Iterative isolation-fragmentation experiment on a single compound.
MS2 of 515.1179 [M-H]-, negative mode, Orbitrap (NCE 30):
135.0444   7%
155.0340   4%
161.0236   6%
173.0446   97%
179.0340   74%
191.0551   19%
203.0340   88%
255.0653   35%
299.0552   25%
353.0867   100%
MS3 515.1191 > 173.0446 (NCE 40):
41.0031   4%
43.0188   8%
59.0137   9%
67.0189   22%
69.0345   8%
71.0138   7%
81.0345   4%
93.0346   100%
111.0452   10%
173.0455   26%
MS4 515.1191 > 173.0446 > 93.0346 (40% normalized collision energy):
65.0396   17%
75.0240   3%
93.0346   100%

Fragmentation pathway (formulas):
C25H23O12- -(C18H14O7)-> C7H9O5- -(CH4O4)-> C6H5O-
Composition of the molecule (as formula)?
C25H24O12
In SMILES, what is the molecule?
O=C(C=Cc1ccc(O)c(O)c1)OC1C(O)CC(OC(=O)C=Cc2ccc(O)c(O)c2)(C(=O)O)CC1O
So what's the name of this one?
1,4-Dicaffeoylquinic acid
Known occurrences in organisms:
Echinacea angustifolia, Echinacea purpurea, Echinacea pallida, Cynara cardunculus and others
